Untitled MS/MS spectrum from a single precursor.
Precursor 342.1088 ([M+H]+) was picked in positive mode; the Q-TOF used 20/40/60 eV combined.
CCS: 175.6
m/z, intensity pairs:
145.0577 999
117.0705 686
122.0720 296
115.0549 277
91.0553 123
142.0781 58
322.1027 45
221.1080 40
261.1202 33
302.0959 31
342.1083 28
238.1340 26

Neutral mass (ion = [M+H]+): 342.1088 - 1.0073 = 341.1015 Da.
10 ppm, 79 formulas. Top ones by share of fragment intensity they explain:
C16H21FNO2PS +0.2 ppm, 99%
C8H17F2N9S2 -0.3 ppm, 99%
C15H17F2N3O2S +1.7 ppm, 98%
C13H22F2NO3PS -3.2 ppm, 100%
C13H19F3NO4P +3.4 ppm, 99%
NOTE: C15H17F2N3O2S and C13H22F2NO3PS tie on coverage -> reporting C15H17F2N3O2S (+1.7 ppm, RDBE 8)
Proposed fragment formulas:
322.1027 C15H17FN3O2S+, loss of hydrogen fluoride (FH)
302.0959 C15H16N3O2S+, loss of F2H2
145.0577 C6H7F2N2+, loss of C9H11NO2S
142.0781 C6H9FN3+, loss of C9H9FO2S
Structural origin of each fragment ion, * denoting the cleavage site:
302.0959 *C(*)c1cn(C)nc1CNS(=O)(=O)C1Cc2ccccc2C1
145.0577 *Cc1nn(C)cc1C(F)F
Structure: Cn1cc(C(F)F)c(CNS(=O)(=O)C2Cc3ccccc3C2)n1 (C15H17F2N3O2S).
